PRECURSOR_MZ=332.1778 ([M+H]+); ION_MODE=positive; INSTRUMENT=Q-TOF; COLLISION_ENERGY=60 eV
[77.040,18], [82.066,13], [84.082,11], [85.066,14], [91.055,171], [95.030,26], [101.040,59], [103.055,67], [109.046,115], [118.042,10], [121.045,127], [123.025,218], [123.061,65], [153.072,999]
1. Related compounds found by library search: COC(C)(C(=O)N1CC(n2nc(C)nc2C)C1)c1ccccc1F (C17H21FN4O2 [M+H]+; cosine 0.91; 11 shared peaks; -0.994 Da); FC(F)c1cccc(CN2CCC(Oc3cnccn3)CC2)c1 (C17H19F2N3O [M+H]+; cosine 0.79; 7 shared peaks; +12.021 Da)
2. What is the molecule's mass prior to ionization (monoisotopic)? 331.1696
3. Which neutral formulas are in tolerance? C13H25F4N3S (0.0 ppm), C12H28Cl2FN5 (-0.2 ppm), C18H22FN3O2 (+2.8 ppm), C13H23ClFN7 (+5.4 ppm); 37 CHNOPSFCl formulas within 10 ppm
4. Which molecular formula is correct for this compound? C18H22FN3O2
5. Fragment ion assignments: 153.072 C9H10FO+, 123.061 C8H8F+, 121.045 C8H6F+, 109.046 C7H6F+
6. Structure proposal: c1cccc(C(C)(OC)C(=O)N2CCC(n3ccnc3)CC2)c1F
